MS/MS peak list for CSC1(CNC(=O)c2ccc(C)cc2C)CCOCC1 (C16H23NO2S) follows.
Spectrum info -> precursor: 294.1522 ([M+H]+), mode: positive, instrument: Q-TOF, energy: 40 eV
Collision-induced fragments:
tall [above 30% of base peak] | 105.070,133.065
medium [5-30%] | 77.038,79.054,97.065,103.055
short [below 5%] | 115.058,134.036
Ion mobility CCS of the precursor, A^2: 170.9
